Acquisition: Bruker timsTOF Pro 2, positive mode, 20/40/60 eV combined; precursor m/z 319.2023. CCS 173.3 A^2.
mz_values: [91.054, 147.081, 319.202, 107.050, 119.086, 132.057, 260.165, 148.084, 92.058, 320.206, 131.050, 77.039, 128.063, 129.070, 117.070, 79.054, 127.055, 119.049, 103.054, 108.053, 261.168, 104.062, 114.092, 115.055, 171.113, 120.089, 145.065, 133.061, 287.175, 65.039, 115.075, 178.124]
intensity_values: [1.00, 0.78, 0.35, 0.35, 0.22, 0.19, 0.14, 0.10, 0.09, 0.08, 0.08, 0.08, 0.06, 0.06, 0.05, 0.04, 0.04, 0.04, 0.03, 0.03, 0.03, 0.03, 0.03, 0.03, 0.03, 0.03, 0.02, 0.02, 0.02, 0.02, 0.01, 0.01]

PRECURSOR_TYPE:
[M+H]+
Which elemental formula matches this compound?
C18H26N2O3
Suggested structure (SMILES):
CNC(=O)C1(COC)CCCN1Cc1ccccc1OC1CC1
